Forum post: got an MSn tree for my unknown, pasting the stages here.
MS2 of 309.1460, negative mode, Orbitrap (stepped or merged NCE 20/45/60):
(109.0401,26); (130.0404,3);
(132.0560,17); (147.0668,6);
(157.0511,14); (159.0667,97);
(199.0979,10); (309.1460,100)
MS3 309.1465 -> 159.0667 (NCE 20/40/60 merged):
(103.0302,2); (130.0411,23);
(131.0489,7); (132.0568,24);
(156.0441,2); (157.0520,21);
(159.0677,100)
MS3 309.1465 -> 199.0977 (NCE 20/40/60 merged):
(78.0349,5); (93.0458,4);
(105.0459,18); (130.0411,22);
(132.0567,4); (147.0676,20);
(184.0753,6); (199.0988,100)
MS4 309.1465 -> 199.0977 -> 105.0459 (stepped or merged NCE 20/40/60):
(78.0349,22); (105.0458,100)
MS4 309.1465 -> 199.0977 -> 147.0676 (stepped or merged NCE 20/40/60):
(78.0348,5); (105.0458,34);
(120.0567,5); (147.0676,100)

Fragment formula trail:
C16H17N6O- -(C8H10N2O)-> C8H7N4-
C16H17N6O- -(C5H6N2O)-> C11H11N4- -(C5H6N2)-> C6H5N2-
C16H17N6O- -(C5H6N2O)-> C11H11N4- -(C4H4)-> C7H7N4-
- What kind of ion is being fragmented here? [M-H]-
- MolecularFormula: C16H18N6O
- Best-matching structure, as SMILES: Cc1ccc(=O)n(CC2CN(c3ncnc4cc(C)[nH]c34)C2)n1
- Record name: 6-methyl-2-[(1-{6-methyl-5H-pyrrolo[3,2-d]pyrimidin-4-yl}azetidin-3-yl)methyl]-2,3-dihydropyridazin-3-one
